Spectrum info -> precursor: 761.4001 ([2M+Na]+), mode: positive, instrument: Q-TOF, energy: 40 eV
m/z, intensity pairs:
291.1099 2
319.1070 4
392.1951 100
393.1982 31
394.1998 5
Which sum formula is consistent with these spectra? C21H27N3O3
SMILES: CCN(CC)C(=O)C1(NC(=O)c2cc3ccccc3c(=O)[nH]2)CCCCC1
